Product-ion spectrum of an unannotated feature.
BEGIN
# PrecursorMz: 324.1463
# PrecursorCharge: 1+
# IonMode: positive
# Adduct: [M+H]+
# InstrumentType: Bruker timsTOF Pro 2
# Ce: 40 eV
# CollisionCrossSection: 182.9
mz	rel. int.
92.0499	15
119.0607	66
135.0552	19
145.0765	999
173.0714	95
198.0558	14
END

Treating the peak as [M+H]+ leaves a neutral of 324.1463 - 1.0073 = 323.1390 Da.
Taking C17H17N5O2 from the 35 candidates at 10 ppm (+2.5 ppm error, RDBE 12).
Fragment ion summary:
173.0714 C10H9N2O+, loss of C7H9N3O
145.0765 C9H9N2+, loss of C8H9N3O2
119.0607 C7H7N2+, loss of C10H11N3O2
Everything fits Cc1cccn2cc(CC(=O)Nc3ccc(NC(N)=O)cc3)nc12, a C17H17N5O2 molecule.
